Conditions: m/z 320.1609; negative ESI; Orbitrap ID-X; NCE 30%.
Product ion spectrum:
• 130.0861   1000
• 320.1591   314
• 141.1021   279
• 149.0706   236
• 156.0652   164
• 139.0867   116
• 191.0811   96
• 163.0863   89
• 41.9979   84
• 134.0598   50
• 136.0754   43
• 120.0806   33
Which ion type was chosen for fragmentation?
[M-H]-
Which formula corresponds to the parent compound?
C16H23N3O4
In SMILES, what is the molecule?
CCC(C)C(NC(=O)Cn1nc2c(cc1=O)CCCC2)C(=O)O
